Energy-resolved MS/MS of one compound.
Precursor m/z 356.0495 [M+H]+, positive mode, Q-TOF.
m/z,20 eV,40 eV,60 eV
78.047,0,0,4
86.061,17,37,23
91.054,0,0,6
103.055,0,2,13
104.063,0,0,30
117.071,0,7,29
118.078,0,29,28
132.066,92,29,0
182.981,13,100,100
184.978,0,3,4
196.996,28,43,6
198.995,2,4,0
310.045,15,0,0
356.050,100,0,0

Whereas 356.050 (C15H19BrNO4+) is the most intense fragment under gentle conditions, 182.981 (C8H8Br+) prevails under harsh ones.
Q: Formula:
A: C15H18BrNO4
Q: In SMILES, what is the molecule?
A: Cc1cc(CCC(=O)N2CCOC(C(=O)O)C2)ccc1Br
Q: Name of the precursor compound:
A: 4-[3-(4-bromo-3-methylphenyl)propanoyl]morpholine-2-carboxylic acid
